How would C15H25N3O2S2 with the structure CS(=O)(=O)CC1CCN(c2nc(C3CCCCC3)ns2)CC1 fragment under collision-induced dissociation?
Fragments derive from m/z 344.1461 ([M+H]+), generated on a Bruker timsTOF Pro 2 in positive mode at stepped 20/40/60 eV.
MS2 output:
81.0700:8[C6H9+] 95.0731:15[C6H9N+] 128.0531:6[C6H10NS+] 155.0641:5[C7H11N2S+] 196.0919:6[C9H14N3S+] 208.0464:9 235.0573:10 344.1465:100[C15H26N3O2S2+]
CCS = 179.1
